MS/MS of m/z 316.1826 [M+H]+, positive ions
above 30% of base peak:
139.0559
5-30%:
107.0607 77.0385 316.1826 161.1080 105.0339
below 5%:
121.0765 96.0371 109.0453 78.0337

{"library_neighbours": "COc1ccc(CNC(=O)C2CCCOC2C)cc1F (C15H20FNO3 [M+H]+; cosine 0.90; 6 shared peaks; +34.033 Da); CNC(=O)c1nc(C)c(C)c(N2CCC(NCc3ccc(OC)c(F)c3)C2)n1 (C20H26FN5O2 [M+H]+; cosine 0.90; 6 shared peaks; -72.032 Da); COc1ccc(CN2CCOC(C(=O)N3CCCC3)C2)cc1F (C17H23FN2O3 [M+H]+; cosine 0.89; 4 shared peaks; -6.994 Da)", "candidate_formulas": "C18H22FN3O (+2.0 ppm), C8H20F3N9O (+3.3 ppm), C10H21N9O3 (-4.5 ppm); 22 CHNOPSFCl formulas within 10 ppm", "formula": "C18H22FN3O", "precursor_ion": "C18H23FN3O+", "fragments": "139.0559 C8H8FO+, 121.0765 C7H9N2+, 107.0607 C6H7N2+, 105.0339 C7H5O+, 96.0371 C6H5F+, 77.0385 C6H5+", "diagnostic_ions": "109.0453 = fluorobenzyl, 77.0385 = phenyl", "rdbe": "9", "groups": "methoxy; secondary amine; benzene ring; pyridine; piperidine; aryl fluoride", "smiles": "COc1ccc(CNC2CCN(c3ccccn3)CC2)cc1F", "instrument": "Bruker timsTOF Pro 2", "collision_energy": "stepped 20/40/60 eV", "ccs": "173.2"}
